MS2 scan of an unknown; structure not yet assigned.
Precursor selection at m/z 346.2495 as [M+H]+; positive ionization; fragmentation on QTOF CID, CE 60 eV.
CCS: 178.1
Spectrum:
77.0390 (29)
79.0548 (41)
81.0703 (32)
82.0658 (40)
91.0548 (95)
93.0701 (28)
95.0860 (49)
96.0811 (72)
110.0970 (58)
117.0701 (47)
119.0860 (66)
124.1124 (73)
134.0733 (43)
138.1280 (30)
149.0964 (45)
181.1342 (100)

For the [M+H]+ case the neutral comes to 346.2495 - 1.0073 = 345.2422 Da.
A 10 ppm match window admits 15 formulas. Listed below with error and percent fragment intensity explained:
C13H31N9S -0.3 ppm, 72%
C20H31N3O2 +1.7 ppm, 100%
C13H28FN9O +6.2 ppm, 95%
C16H27N9 +9.5 ppm, 78%
C25H31N -9.9 ppm, 78%
Since C20H31N3O2 explains more fragment intensity than any rival, it was chosen (+1.7 ppm, RDBE 7).
Sub-formulas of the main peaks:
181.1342 C10H17N2O+, loss of C10H15NO
149.0964 C10H13O+, loss of C10H19N3O
124.1124 C8H14N+, loss of C12H18N2O2
119.0860 C9H11+, loss of C11H21N3O2
117.0701 C9H9+, loss of C11H23N3O2
110.0970 C7H12N+, loss of C13H20N2O2
96.0811 C6H10N+, loss of C14H22N2O2
95.0860 C7H11+, loss of C13H21N3O2
91.0548 C7H7+, loss of C13H25N3O2; benzyl/tropylium
Annotated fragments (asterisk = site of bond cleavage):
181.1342 *C(=O)N1CCC2(CCCN(C)C2)C1
149.0964 *CCc1cc(C)ccc1OC
119.0860 *CCc1cc(C)ccc1*
117.0701 *CCc1cc(C)ccc1*
Match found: C20H31N3O2 / COc1ccc(C)cc1CCNC(=O)N1CCC2(CCCN(C)C2)C1
Stereochemistry: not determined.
